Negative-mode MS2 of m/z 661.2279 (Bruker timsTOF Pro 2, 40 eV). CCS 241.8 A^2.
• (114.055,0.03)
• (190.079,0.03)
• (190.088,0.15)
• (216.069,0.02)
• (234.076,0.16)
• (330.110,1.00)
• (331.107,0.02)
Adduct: [2M-H]-
Neutral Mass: 331.1168
Formula: C16H17N3O5
Smiles: Cc1nc(COc2ccccc2C(=O)N2CCC(C(=O)O)C2)no1
Name: 1-{2-[(5-methyl-1,2,4-oxadiazol-3-yl)methoxy]benzoyl}pyrrolidine-3-carboxylic acid
